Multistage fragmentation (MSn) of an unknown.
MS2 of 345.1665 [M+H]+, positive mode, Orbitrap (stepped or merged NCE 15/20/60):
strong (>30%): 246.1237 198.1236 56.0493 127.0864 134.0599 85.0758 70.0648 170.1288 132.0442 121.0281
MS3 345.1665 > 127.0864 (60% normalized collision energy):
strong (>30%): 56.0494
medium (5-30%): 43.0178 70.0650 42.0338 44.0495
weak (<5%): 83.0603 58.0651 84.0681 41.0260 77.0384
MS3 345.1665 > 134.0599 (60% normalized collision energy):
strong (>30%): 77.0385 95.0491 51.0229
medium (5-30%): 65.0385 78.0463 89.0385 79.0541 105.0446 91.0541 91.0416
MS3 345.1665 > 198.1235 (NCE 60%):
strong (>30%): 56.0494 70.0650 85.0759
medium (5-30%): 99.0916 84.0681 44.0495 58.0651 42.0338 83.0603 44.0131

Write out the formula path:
C16H21N6O3+ -(C10H10N4O2)-> C6H11N2O+
C16H21N6O3+ -(C7H5N3O)-> C9H16N3O2+
What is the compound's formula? C16H20N6O3. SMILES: CCNC(=O)N1CCN(C(=O)Cn2nnc3ccccc3c2=O)CC1. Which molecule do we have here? N-ethyl-4-[2-(4-oxo-3,4-dihydro-1,2,3-benzotriazin-3-yl)acetyl]piperazine-1-carboxamide.
